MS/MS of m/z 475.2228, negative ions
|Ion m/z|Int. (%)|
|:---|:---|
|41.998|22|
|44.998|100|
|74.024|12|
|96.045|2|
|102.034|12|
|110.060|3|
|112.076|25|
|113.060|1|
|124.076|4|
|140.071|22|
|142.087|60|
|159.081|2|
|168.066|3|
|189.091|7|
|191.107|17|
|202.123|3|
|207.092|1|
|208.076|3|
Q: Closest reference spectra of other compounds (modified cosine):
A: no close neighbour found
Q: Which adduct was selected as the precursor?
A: [M+HCOO]-
Q: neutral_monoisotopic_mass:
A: 430.2256
Q: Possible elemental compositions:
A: C22H31ClN6O (-0.4 ppm), C20H35FN4OS2 (+2.2 ppm), C27H30N2O3 (-2.4 ppm), C20H35N2O6P (+3.1 ppm), C20H36ClN4O2P (-4.3 ppm); 56 CHNOPSFCl formulas within 5 ppm
Q: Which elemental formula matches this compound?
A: C27H30N2O3
Q: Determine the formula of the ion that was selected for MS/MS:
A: C28H31N2O5-
Q: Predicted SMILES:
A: C1CC(C(O)(CNC(=O)NC(c2ccccc2)c2ccccc2)c2ccccc2)CCO1
Q: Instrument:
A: Orbitrap ID-X
Q: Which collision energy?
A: 60% (normalized)
